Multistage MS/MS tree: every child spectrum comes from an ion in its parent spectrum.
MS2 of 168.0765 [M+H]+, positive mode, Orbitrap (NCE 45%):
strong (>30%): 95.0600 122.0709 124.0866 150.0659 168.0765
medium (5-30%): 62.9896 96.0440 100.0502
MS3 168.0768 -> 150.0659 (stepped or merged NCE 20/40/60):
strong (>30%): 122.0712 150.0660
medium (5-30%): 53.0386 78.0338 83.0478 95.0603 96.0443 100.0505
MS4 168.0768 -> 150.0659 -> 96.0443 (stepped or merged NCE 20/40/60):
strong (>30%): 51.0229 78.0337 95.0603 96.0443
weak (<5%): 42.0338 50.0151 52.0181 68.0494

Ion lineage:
C7H10N3O2+ -(H2O)-> C7H8N3O+ -(C2H2N2)-> C5H6NO+
1. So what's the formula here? C7H9N3O2
2. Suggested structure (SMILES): O=C(O)C1CCc2nncn2C1
